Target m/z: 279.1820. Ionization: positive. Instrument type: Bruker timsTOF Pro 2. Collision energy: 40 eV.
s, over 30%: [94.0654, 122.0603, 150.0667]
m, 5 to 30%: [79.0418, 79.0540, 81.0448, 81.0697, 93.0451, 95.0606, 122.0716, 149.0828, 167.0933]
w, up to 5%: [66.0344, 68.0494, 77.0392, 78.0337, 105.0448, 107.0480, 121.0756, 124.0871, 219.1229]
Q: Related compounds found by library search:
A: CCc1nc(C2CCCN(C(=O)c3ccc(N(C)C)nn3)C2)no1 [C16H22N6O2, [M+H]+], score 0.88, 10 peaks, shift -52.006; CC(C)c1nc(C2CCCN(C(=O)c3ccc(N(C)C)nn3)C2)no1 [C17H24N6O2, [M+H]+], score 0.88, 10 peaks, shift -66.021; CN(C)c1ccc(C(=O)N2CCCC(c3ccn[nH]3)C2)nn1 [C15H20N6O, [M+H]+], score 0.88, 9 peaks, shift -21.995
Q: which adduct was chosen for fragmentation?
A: [M+H]+
Q: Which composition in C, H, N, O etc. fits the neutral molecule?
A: C14H22N4O2
Q: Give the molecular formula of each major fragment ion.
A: 150.0667 C7H8N3O+, 122.0603 C7H8NO+, 94.0654 C6H8N+, 93.0451 C5H5N2+, 79.0418 C5H5N+
Q: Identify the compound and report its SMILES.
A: C(C)(NC(=O)c1ccc(N(C)C)nn1)C1(OC)CCC1
